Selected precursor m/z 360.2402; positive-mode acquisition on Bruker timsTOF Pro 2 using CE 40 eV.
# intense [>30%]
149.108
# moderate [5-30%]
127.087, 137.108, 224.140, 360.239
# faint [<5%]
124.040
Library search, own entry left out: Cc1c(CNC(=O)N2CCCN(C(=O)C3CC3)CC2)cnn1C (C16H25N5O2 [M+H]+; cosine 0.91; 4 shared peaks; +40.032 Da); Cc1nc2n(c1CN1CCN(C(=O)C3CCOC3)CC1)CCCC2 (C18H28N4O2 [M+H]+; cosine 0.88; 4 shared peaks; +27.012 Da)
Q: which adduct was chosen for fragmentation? [M+H]+
What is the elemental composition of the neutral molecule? C19H29N5O2
Fragment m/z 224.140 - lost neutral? C8H12N2
Anyone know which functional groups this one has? amide, lactam, tertiary amine, piperazine, imidazole
Please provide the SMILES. Cc1nc2n(c1CN1CCN(C(=O)C3CC(=O)N(C)C3)CC1)CCCC2
